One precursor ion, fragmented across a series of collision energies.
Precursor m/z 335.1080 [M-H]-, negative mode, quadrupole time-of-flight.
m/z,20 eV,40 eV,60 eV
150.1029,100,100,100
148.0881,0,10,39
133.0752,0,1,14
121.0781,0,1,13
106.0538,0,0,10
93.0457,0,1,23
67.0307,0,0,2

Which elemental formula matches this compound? C16H18ClFN4O
Which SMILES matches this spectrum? O=C(NCc1ccc(Cl)cc1F)N1CCC(c2ccn[nH]2)CC1
Putative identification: N-[(4-chloro-2-fluorophenyl)methyl]-4-(1H-pyrazol-5-yl)piperidine-1-carboxamide
